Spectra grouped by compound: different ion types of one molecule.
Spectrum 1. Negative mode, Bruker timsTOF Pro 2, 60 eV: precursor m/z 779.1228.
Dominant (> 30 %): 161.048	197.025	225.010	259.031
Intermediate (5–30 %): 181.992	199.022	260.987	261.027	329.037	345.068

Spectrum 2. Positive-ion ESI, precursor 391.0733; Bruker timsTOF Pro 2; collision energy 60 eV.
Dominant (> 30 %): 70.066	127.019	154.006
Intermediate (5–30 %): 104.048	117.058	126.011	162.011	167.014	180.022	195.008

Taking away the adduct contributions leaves 390.0650 from 779.1228 as [2M-H]-; 390.0660 from 391.0733 as [M+H]+.
1. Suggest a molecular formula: C15H19ClN2O6S
2. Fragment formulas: from the [2M-H]- precursor, 329.037 C13H14ClN2O4S-, 259.031 C10H12ClN2O2S-, 181.992 C7H4NO3S-
3. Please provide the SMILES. COC(C)(C(=O)O)C(=O)Nc1ccc(Cl)c(S(=O)(=O)N2CCCC2)c1
